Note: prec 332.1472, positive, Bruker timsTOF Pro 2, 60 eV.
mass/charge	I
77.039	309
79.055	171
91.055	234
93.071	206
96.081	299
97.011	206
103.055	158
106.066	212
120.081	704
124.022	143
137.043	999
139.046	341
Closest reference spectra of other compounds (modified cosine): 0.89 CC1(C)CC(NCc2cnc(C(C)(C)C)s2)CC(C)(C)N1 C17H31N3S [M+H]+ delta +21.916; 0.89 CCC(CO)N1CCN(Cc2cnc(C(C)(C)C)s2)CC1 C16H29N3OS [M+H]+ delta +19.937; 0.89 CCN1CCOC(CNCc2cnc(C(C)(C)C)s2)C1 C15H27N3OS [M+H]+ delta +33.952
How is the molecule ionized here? [M+H]+
Candidate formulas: C14H25N3O2S2 (+3.3 ppm), C19H19F2NO2 (+4.6 ppm), C11H18F5N5O (-9.7 ppm); 48 CHNOPSFCl formulas within 10 ppm
Based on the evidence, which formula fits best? C14H25N3O2S2
Inferred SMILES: CCS(=O)(=O)N1CCN(Cc2cnc(C(C)(C)C)s2)CC1
Common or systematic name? 1-[(2-tert-butyl-1,3-thiazol-5-yl)methyl]-4-(ethanesulfonyl)piperazine
